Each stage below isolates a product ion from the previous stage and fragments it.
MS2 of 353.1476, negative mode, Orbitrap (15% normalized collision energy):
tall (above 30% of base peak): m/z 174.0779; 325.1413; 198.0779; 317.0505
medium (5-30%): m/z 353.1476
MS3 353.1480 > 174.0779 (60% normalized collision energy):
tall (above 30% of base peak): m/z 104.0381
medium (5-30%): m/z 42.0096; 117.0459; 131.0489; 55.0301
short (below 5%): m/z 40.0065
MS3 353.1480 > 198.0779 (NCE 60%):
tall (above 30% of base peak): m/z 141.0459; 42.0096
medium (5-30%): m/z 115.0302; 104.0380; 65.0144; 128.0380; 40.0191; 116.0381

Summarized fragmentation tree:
C16H17N8O2- -(C8H9N3O2)-> C8H8N5-
Question: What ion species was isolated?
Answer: [M-H]-
Question: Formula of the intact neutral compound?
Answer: C16H18N8O2
Question: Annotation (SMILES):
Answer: Cn1nnnc1-c1cccc(NC(=O)c2cn(CC3(C)COC3)nn2)c1
